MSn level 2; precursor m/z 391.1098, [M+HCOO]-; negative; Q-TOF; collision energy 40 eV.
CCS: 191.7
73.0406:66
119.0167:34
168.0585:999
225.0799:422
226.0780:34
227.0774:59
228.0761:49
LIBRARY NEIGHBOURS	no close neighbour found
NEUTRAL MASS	346.1118
FORMULA	C15H23ClN2O3S
PRECURSOR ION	C16H24ClN2O5S-
FRAGMENTS	225.0799 C11H14ClN2O-, 168.0585 C9H11ClN-, 119.0167 C4H7O2S-, 73.0406 C2H5N2O-
SMILES	CC(CS(C)(=O)=O)N(C)C(=O)NCCCc1ccc(Cl)cc1
